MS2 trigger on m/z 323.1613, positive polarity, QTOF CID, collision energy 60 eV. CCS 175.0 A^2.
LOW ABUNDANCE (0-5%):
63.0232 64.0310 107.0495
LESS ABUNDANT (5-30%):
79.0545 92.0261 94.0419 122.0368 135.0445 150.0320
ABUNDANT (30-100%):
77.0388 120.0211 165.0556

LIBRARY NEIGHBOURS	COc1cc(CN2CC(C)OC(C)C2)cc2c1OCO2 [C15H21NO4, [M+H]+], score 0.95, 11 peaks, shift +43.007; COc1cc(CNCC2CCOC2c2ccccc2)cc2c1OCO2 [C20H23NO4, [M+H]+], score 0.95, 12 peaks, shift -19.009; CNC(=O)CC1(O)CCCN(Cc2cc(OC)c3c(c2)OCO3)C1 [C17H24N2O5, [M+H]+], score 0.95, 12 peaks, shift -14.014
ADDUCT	[M+H]+
FORMULA	C16H22N2O5
FRAGMENTS	165.0556 C9H9O3+; 135.0445 C8H7O2+; 122.0368 C7H6O2+; 120.0211 C7H4O2+; 94.0419 C6H6O+; 92.0261 C6H4O+; 79.0545 C6H7+; 77.0388 C6H5+
SMILES	COCC1(C(N)=O)CCCN1Cc1cc(OC)c2c(c1)OCO2
NAME	1-[(7-methoxy-1,3-dioxaindan-5-yl)methyl]-2-(methoxymethyl)pyrrolidine-2-carboxamide
